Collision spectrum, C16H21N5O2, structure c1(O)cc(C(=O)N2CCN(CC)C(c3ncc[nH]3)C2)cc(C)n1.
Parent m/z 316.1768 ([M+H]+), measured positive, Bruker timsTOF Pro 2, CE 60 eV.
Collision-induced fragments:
69.0456 (23), 80.0503 (21), 83.0612 (22), 97.0767 (100), 108.0449 (83), 111.0923 (21), 112.1000 (58), 136.0396 (28)
